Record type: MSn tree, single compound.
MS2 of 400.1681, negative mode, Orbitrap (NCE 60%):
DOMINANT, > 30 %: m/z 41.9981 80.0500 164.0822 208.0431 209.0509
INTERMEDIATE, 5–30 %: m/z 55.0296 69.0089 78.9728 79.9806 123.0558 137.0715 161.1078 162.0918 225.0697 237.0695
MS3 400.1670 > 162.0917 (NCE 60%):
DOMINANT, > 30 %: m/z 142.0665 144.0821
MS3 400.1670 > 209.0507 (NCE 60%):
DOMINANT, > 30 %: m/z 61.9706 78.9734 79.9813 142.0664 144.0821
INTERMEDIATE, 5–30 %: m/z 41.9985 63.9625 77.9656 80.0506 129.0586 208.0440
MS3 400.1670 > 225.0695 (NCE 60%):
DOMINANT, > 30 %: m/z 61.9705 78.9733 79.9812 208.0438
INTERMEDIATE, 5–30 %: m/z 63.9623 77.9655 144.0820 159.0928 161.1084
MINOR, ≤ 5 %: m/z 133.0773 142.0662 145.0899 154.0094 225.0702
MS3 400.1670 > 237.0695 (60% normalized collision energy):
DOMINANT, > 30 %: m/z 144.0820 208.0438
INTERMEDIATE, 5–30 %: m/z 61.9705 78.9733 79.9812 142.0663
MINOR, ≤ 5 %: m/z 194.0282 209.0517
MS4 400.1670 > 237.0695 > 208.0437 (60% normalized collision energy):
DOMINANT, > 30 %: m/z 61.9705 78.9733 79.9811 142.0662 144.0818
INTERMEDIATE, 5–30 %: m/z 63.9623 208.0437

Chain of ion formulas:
C21H26N3O3S- -(C11H14N2O2S)-> C10H12NO-
C21H26N3O3S- -(C11H15N2O)-> C10H11NO2S-
C21H26N3O3S- -(C11H13NO)-> C10H13N2O2S-
C21H26N3O3S- -(C10H13NO)-> C11H13N2O2S- -(CH3N)-> C10H10NO2S-
1. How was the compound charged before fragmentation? [M-H]-
2. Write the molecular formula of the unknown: C21H27N3O3S
3. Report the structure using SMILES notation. CN(C)C(=O)c1cccc(CCNC2CCCc3ccc(S(N)(=O)=O)cc32)c1
